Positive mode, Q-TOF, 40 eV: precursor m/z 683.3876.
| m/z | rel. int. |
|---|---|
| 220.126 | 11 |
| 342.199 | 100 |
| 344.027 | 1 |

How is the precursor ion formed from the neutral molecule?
[2M+H]+
What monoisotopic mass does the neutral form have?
341.1903
From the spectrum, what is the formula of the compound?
C20H24FN3O
